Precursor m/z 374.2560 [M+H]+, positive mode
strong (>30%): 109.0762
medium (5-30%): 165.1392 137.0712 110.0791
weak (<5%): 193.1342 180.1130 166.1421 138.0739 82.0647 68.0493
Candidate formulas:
C20H31N5O2 (+2.5 ppm), C20H39NOS2 (+3.8 ppm), C19H35NO6 (+6.1 ppm); 19 CHNOPSFCl formulas within 10 ppm
Candidate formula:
C20H31N5O2
What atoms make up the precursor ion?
C20H32N5O2+
Note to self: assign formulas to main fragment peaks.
165.1392 C10H17N2+; 137.0712 C7H9N2O+; 109.0762 C6H9N2+; 68.0493 C4H6N+
Resolved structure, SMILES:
Cc1nn(CC(C)C)c(C)c1CC(=O)NC(C)c1nc(C2CCCC2)no1
Compound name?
N-[1-(3-cyclopentyl-1,2,4-oxadiazol-5-yl)ethyl]-2-[3,5-dimethyl-1-(2-methylpropyl)-1H-pyrazol-4-yl]acetamide
MS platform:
Bruker timsTOF Pro 2
Energy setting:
60 eV
CCS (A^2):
201.3
